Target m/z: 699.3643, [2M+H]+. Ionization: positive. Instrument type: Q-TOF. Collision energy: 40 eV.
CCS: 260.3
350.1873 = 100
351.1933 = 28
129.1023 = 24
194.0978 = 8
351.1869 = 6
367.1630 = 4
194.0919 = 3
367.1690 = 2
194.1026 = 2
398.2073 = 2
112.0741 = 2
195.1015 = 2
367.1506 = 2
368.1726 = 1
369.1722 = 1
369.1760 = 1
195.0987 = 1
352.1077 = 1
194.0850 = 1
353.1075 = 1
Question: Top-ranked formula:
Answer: C21H23N3O2
Question: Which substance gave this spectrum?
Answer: 1-{2-[(9H-fluoren-2-yl)amino]acetyl}piperidine-4-carboxamide
Question: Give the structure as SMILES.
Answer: NC(=O)C1CCN(C(=O)CNc2ccc3c(c2)Cc2ccccc2-3)CC1
